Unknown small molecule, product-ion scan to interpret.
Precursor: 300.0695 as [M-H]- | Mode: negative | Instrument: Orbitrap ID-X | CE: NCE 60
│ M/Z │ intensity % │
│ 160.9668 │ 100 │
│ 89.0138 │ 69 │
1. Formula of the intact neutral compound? C11H16ClN5OS
2. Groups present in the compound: amide; tertiary amine; piperazine; pyrazole; aryl chloride
3. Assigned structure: CN1CCN(C(=S)NC(=O)c2nn(C)cc2Cl)CC1
